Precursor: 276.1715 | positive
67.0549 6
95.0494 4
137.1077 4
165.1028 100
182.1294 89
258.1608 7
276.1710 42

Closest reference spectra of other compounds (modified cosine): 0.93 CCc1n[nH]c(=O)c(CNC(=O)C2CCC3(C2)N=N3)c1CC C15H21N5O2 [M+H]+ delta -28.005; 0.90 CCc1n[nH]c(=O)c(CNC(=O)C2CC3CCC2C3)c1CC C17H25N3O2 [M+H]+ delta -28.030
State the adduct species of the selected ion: [M+H]+
Neutral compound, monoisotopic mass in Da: 275.1634
Candidate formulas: C12H22FN3O3 (-1.1 ppm), C15H21N3O2 (+3.1 ppm), C10H22ClN7 (+6.2 ppm); 9 CHNOPSFCl formulas within 10 ppm
From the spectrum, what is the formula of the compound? C15H21N3O2
Main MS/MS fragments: 258.1608 C15H20N3O+, 182.1294 C9H16N3O+, 165.1028 C9H13N2O+, 137.1077 C8H13N2+, 95.0494 C6H7O+, 67.0549 C5H7+
Sum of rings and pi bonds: 7
Please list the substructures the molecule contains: amide
Structural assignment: CCc1n[nH]c(=O)c(CNC(=O)C2CC=CC2)c1CC
Instrument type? Bruker timsTOF Pro 2
Which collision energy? 20 eV
Collision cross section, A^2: 165.6
